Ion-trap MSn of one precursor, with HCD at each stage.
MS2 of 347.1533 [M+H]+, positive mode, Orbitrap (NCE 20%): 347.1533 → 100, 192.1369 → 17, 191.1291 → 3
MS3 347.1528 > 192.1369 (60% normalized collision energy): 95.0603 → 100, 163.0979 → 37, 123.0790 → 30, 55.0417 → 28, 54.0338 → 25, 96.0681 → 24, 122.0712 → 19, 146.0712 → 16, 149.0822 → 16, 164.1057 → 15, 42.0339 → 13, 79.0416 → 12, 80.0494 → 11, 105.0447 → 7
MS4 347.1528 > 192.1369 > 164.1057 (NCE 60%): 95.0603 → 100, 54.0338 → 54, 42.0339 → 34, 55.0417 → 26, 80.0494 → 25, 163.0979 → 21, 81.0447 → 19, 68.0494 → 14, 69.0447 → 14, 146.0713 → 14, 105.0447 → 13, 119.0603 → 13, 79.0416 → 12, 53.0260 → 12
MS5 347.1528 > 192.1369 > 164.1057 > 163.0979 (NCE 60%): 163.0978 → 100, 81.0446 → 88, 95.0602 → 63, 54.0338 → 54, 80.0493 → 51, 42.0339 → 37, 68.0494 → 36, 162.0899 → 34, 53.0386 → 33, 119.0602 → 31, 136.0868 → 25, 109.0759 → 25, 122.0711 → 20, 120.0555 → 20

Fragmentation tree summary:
C17H23N4O2S+ -(C7H7O2S)-> C10H16N4+ -(C2H4)-> C8H12N4+ -(H)-> C8H11N4+
Formula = C17H22N4O2S
Smiles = Cc1ccc(S(=O)(=O)Nc2c(C)nc(N3CCCC3)nc2C)cc1
